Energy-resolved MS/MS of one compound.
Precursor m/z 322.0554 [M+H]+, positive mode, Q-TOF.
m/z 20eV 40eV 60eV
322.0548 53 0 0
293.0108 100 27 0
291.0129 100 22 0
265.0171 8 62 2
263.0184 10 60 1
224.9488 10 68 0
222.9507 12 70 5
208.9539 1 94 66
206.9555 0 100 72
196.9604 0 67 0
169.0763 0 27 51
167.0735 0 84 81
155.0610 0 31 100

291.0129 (C13H12BrN2O+) is most intense at low collision energy but is overtaken by 155.0610 (C10H7N2+) at high collision energy.
Q: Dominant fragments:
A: 291.0129 C13H12BrN2O+; 263.0184 C12H12BrN2+; 206.9555 C8H4BrN2+; 169.0763 C11H9N2+; 167.0735 C12H9N+; 155.0610 C10H7N2+
Q: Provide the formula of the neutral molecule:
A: C14H16BrN3O
Q: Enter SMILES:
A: C1CCC(C(=O)NC)C1Nc1ccc(Br)cc1C#N
